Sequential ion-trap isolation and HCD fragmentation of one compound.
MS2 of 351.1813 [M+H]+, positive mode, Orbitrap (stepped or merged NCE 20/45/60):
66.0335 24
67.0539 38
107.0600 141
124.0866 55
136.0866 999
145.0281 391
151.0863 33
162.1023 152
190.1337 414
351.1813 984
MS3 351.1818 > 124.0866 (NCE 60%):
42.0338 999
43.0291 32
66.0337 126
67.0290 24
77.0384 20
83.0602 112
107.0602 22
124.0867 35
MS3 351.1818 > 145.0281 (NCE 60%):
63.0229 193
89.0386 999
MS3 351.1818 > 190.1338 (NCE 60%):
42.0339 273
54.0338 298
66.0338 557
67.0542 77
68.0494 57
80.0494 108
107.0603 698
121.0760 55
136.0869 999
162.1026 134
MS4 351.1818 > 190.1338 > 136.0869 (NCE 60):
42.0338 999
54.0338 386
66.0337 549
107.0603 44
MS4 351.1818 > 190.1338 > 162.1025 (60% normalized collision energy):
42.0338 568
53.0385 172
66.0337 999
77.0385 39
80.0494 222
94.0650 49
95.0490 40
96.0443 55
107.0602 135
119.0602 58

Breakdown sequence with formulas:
C20H23N4O2+ -(C14H13NO2)-> C6H10N3+
C20H23N4O2+ -(C11H18N4)-> C9H5O2+
C20H23N4O2+ -(C9H7NO2)-> C11H16N3+ -(C4H6)-> C7H10N3+
C20H23N4O2+ -(C9H7NO2)-> C11H16N3+ -(C2H4)-> C9H12N3+
- Proposed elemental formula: C20H22N4O2
- Inferred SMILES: Cc1cc(N2CCC(NC(=O)c3cc4ccccc4o3)CC2)nc(C)n1
